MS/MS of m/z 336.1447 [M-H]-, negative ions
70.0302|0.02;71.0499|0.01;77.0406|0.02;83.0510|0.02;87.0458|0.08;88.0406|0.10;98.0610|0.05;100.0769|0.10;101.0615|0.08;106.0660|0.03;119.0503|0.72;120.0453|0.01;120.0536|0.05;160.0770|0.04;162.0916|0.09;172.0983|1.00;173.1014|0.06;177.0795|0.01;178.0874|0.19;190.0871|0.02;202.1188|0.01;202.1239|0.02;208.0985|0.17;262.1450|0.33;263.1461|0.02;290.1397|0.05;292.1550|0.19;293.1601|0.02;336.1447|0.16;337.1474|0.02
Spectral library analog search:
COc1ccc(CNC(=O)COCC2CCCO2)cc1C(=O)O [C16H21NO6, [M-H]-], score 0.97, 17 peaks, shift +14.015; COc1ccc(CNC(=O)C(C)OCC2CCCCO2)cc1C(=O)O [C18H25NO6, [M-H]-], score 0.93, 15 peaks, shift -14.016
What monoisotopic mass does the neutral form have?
337.1525
Candidate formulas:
C15H25F2NO3S (-1.0 ppm), C17H23NO6 (-1.7 ppm), C10H20F5N5O2 (-5.2 ppm), C18H19N5O2 (-5.6 ppm); 38 CHNOPSFCl formulas within 10 ppm
Anyone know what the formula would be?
C17H23NO6
Ion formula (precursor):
C17H22NO6-
Annotated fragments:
292.1550 C16H22NO4-, 262.1450 C15H20NO3-, 178.0874 C10H12NO2-, 172.0983 C8H14NO3-, 119.0503 C8H7O-
Calc. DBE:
7
Which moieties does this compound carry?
carboxylic acid; amide; methoxy; benzene ring
Enter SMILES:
COc1ccc(CNC(=O)C(C)OCC2CCCO2)cc1C(=O)O
MS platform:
Bruker timsTOF Pro 2
Energy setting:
20/40/60 eV combined
Collision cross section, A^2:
180.1
